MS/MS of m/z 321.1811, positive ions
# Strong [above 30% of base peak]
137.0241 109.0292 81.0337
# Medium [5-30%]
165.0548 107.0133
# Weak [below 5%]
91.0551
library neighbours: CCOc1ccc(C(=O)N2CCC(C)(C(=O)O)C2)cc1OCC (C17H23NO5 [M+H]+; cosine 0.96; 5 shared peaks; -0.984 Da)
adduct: [M+H]+
formula: C17H24N2O4
fragments: 165.0548 C9H9O3+; 109.0292 C6H5O2+; 81.0337 C5H5O+
smiles: CCOc1ccc(C(=O)NC2CCC(=O)N(C)C2)cc1OCC
instrument: Bruker timsTOF Pro 2
collision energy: 60 eV
ccs: 185.8
